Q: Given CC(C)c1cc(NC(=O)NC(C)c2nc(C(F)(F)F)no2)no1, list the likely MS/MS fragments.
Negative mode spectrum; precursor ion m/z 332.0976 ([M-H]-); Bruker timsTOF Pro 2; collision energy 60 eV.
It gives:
[81.046, 5.4] "C4H5N2-", [92.050, 2.1] "C6H6N-", [110.062, 100.0] "C6H8NO-", [111.020, 6.4] "C4H3N2O2-", [124.051, 8.9] "C5H6N3O-", [124.063, 2.5], [163.014, 3.3] "C5H2F3N2O-", [167.072, 3.5], [180.077, 4.0] "C8H10N3O2-"
CCS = 177.2
